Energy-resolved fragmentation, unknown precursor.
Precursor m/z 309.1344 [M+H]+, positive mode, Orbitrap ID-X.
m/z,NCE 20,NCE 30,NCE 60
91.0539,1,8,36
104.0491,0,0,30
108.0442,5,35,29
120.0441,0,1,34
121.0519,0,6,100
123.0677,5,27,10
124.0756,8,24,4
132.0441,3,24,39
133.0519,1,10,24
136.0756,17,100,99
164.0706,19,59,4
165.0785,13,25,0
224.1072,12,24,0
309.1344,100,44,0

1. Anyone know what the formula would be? C17H16N4O2
2. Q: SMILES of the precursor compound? COc1ccccc1NC(=O)Cn1cc(-c2ccccc2)nn1
